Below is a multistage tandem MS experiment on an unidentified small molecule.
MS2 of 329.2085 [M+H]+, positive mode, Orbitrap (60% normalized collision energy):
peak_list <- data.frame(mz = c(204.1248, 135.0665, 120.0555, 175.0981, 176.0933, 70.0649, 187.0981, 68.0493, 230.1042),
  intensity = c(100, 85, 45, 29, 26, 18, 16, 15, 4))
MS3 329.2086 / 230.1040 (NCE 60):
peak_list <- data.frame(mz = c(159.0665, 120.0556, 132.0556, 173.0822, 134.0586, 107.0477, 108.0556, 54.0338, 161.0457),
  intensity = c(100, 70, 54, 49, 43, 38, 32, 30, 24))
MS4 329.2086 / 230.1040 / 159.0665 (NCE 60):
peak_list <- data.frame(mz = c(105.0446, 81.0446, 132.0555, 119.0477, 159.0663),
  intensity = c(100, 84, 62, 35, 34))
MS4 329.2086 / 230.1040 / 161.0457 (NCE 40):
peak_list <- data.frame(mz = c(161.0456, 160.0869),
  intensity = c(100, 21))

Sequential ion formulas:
C17H25N6O+, minus C6H13N gives C11H12N5O+, minus C3H5NO gives C8H7N4+
{"formula": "C17H24N6O", "smiles": "CC1CCCC1NC(=O)N1CCC(Nc2ccc3nccn3n2)C1"}
